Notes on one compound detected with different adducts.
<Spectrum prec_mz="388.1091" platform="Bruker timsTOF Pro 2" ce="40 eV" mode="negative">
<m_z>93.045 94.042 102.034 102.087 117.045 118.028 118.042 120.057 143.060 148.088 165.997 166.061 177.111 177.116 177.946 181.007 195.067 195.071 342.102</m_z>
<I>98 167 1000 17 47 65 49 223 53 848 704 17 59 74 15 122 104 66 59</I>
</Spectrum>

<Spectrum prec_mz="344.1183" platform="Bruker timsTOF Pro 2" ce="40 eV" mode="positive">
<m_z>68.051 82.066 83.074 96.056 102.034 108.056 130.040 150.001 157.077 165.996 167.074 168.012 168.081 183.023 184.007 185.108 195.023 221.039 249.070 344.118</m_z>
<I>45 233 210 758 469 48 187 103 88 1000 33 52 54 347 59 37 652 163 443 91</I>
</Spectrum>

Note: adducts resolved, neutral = 343.1109 from 388.1091 as [M+HCOO]-; 343.1110 from 344.1183 as [M+H]+.
Question: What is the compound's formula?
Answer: C16H17N5O2S
Question: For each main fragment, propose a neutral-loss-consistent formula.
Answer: from the [M+HCOO]- precursor, 165.997 C7H4NO2S-, 148.088 C8H10N3-, 120.057 C6H6N3-, 102.034 C7H4N-, 94.042 C4H4N3-
Question: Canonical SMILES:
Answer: C1CN(S(=O)(=O)c2ccccc2C#N)CCC1Nc1cccnn1
